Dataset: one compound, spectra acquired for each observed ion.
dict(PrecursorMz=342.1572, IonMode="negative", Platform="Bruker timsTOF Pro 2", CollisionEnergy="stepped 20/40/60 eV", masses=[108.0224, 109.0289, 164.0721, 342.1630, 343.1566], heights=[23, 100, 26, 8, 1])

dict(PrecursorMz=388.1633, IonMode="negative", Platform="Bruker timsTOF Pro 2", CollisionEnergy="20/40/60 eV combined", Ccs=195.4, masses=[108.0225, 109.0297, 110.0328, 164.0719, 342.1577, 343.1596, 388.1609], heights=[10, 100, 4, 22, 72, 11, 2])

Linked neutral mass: 343.1645 from 342.1572 as [M-H]-; 343.1651 from 388.1633 as [M+HCOO]-
Formula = C17H21N5O3
Fragments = from the [M-H]- precursor, 164.0721 C9H10NO2-; 109.0289 C6H5O2-
Smiles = O=C(NCc1nnc2n1CCCC2)NCC1COc2ccccc2O1
